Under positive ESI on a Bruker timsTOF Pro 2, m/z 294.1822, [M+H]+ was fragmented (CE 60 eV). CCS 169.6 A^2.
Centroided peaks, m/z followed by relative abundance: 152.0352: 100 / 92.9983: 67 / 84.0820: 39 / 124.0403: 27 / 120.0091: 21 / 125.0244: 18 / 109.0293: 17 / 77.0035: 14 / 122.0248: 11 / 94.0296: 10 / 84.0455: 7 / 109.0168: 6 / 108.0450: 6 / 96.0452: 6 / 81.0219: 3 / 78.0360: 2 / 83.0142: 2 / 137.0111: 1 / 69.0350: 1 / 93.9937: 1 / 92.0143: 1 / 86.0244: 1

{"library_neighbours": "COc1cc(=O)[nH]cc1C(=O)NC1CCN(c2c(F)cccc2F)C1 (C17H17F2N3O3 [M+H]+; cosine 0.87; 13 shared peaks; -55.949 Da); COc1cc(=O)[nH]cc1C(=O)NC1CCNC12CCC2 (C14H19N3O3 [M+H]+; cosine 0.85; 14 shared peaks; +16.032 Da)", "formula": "C15H23N3O3", "precursor_ion": "C15H24N3O3+", "fragments": "152.0352 C7H6NO3+, 124.0403 C6H6NO2+, 120.0091 C6H2NO2+, 92.9983 C5HO2+, 84.0820 C5H10N+", "diagnostic_ions": "84.0820 = tetrahydropyridinium (piperidine type)", "smiles": "C(=O)(c1c[nH]c(=O)cc1OC)N1CCCC(NC(C)C)C1"}
